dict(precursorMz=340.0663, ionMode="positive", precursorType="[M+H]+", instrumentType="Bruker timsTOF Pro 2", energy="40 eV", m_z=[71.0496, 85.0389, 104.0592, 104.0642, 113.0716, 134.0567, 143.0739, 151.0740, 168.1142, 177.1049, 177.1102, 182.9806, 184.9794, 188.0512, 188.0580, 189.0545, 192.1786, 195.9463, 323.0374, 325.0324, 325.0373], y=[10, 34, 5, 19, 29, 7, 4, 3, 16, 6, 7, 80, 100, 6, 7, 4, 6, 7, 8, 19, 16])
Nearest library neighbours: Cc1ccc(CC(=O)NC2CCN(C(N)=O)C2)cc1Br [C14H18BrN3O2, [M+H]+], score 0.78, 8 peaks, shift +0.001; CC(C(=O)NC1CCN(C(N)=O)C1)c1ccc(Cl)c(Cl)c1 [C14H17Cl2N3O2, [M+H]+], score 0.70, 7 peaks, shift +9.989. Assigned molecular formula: C14H18BrN3O2. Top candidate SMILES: CC(C(=O)NC1CCN(C(N)=O)C1)c1ccc(Br)cc1.
